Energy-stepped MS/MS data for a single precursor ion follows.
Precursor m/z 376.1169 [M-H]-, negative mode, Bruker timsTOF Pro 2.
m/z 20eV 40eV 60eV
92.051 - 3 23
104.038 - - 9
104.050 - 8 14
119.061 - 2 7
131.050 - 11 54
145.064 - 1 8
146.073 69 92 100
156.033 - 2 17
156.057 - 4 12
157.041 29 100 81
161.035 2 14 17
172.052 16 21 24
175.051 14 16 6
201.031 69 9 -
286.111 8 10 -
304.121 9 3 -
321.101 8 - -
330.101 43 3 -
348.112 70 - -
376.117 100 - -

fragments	201.031 C10H5N2O3-, 175.051 C9H7N2O2-, 172.052 C9H6N3O-, 161.035 C8H5N2O2-, 157.041 C9H5N2O-, 156.033 C7H2N5-, 131.050 C9H7O-, 104.050 C7H6N-
formula	C18H15N7O3
smiles	c1ccc2c(=O)n(CC(=O)Nc3ccc(C)c(-n4cnnn4)c3)c(=O)[nH]c2c1
